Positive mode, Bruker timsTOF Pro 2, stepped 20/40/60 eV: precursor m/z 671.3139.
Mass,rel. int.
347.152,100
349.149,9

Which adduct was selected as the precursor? [2M+Na]+
Enter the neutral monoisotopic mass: 324.1620
Formula: C15H24N4O2S
DBE: 6
